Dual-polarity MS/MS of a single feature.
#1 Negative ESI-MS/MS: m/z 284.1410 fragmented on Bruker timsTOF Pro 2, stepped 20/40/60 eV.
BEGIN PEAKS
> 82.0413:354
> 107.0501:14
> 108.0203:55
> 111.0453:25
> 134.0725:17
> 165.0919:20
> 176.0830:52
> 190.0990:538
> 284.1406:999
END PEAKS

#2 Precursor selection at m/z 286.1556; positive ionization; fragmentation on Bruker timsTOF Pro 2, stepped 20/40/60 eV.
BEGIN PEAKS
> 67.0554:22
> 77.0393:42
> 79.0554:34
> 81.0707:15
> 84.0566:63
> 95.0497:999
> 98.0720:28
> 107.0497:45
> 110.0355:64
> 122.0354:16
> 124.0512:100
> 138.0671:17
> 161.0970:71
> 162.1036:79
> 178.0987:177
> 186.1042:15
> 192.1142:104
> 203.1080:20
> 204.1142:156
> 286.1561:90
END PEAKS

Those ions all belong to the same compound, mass 285.1483 from 284.1410 as [M-H]-; 285.1483 from 286.1556 as [M+H]+.
{"formula": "C16H19N3O2", "fragments": "from the [M+H]+ precursor, 204.1142 C11H14N3O+, 192.1142 C10H14N3O+, 178.0987 C9H12N3O+, 124.0512 C5H6N3O+, 95.0497 C6H7O+", "smiles": "Cc1ccc(Cn2nccc2NC(=O)CC2C=CCC2)o1", "name": "2-(cyclopent-2-en-1-yl)-N-{1-[(5-methylfuran-2-yl)methyl]-1H-pyrazol-5-yl}acetamide"}
